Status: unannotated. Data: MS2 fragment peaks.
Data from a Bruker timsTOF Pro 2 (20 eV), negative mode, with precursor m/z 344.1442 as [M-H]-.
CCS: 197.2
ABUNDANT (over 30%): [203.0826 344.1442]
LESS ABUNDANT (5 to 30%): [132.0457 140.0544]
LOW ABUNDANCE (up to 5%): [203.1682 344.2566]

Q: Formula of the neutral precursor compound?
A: C18H23N3O2S
Q: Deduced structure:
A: CCNC(=O)c1ccc(NC(=O)c2cnc(C(C)(C)C)s2)c(C)c1
